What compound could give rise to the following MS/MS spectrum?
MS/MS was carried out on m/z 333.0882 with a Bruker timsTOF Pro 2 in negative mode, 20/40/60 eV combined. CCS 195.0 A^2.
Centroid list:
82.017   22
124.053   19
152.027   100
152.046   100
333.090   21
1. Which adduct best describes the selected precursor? [M-H]-
2. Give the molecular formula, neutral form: C14H15ClN6O2
3. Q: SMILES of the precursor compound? CC(NC(=O)Cn1cnnn1)C(=O)N1CCc2ccc(Cl)cc21
